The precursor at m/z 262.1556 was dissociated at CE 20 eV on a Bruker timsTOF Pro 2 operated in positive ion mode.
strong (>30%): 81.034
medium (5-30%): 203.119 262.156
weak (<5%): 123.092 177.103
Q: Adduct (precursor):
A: [M+H]+
Q: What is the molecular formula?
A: C14H19N3O2
Q: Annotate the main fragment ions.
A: 123.092 C7H11N2+, 81.034 C5H5O+
Q: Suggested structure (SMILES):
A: Cc1cc(C)n(C(C)C(=O)N(C)Cc2ccco2)n1
